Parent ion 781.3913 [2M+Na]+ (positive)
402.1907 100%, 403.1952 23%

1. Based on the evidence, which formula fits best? C21H25N5O2
2. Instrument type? Bruker timsTOF Pro 2
3. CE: 60 eV
4. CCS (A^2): 293.7
